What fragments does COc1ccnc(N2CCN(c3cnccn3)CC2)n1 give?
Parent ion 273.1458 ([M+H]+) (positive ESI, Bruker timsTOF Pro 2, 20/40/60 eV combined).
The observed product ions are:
M/Z        I(rel) [%] ion
79.029     9          C4H3N2+
83.060     8          C4H7N2+
95.061     17
96.045     4
109.040    13         C5H5N2O+
122.072    45         C6H8N3+
124.087    4          C6H10N3+
137.059    3
148.087    5          C8H10N3+
152.082    62         C7H10N3O+
178.098    5          C9H12N3O+
273.146    100        C13H17N6O+
Ion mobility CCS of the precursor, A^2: 163.6
